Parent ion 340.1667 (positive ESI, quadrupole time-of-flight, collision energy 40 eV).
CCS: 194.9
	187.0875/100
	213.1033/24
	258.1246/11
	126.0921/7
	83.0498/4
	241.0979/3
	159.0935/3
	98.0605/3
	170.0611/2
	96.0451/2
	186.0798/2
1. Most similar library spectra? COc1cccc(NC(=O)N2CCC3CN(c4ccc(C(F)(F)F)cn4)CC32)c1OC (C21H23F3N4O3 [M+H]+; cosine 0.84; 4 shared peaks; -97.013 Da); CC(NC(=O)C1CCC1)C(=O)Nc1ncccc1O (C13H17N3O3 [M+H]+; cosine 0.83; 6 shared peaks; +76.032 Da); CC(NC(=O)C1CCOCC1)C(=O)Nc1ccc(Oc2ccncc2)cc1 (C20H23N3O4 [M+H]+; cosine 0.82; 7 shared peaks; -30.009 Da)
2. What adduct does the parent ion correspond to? [M+H]+
3. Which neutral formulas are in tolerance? C19H21N3O3 (+3.3 ppm), C9H19F6N7 (-3.5 ppm), C14H30ClN3S2 (+7.2 ppm); 44 CHNOPSFCl formulas within 10 ppm
4. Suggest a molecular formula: C19H21N3O3
5. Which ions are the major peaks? 258.1246 C14H16N3O2+, 213.1033 C13H13N2O+, 187.0875 C11H11N2O+
6. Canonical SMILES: CC(NC(=O)C1CCC1)C(=O)Nc1cccc(Oc2ccncc2)c1
